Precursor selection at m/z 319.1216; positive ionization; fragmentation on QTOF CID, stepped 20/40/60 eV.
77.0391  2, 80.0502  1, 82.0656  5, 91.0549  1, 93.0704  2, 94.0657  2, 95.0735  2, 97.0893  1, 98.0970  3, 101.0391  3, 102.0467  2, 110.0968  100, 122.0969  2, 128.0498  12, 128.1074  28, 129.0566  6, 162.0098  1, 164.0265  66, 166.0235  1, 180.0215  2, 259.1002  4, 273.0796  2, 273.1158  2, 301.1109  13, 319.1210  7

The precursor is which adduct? [M+H]+
Computed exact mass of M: 318.1135
Possible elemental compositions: C17H19ClN2O2 (+2.6 ppm), C10H13F3N8O (-6.7 ppm), C9H16FN8O2P (+8.0 ppm), C10H24ClFN4S2 (+8.9 ppm), C14H19FO7 (+8.9 ppm); 58 CHNOPSFCl formulas within 10 ppm
Neutral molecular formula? C17H19ClN2O2
Which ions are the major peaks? 301.1109 C17H18ClN2O+; 164.0265 C9H7ClN+; 128.1074 C7H14NO+; 128.0498 C9H6N+; 110.0968 C7H12N+
Which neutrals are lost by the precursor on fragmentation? H2O (water) to 301.1109
Compound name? rac-2-(6-chloro-1H-indol-3-yl)-1-[(1R,6S)-1-(hydroxymethyl)-2-azabicyclo[4.1.0]heptan-2-yl]ethan-1-one
Structure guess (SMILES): O=C(Cc1c[nH]c2cc(Cl)ccc12)N1CCCC2CC21CO
